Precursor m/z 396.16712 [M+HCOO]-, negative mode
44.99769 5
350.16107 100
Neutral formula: C19H21N5O2
Assign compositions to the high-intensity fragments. 350.16107 C19H20N5O2-
Name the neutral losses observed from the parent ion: CH2O2 (formic acid from the adduct) to 350.16107
Elucidated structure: n1ccc(-c2cccc(C(=O)NC3CC(Cn4cccn4)CC3O)c2)[nH]1
Which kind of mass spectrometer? Orbitrap ID-X
Collision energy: NCE 20
